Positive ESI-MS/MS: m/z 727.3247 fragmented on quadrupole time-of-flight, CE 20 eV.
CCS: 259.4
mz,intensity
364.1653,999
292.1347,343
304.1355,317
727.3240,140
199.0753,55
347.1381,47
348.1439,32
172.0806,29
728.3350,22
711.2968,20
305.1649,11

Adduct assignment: [2M+H]+. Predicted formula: C21H21N3O3. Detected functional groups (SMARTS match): amide; urea; benzene ring. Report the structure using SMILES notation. CC(Oc1cccc2ccccc12)C(=O)Nc1ccc(CNC(N)=O)cc1.
